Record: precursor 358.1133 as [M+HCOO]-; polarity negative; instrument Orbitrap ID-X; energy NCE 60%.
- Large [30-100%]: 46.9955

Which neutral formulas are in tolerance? C13H14F3N5O (+0.2 ppm), C13H22F3NS2 (+1.7 ppm), C9H21FN5O2PS (+4.3 ppm); 19 CHNOPSFCl formulas within 5 ppm
Give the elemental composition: C13H14F3N5O
